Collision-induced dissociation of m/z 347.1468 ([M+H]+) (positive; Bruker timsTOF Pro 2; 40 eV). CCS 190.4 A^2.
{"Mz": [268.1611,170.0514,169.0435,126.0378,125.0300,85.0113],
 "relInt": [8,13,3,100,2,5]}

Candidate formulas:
C11H25F2N4O2PS (-2.5 ppm), C15H26N2O3S2 (+3.0 ppm), C14H21F2N4O2P (+7.2 ppm), C15H19ClN8 (-7.5 ppm), C13H17F3N6O2 (+8.7 ppm); 74 CHNOPSFCl formulas within 10 ppm
Elemental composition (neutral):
C15H26N2O3S2
Deduce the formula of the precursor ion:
C15H27N2O3S2+
Annotated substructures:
amide, sulfone, thiazole
Can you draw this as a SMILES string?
CCC(CC)(CC)NC(=O)Cc1sc(CS(C)(=O)=O)nc1C
Assigned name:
N-(3-ethylpentan-3-yl)-2-[2-(methanesulfonylmethyl)-4-methyl-1,3-thiazol-5-yl]acetamide
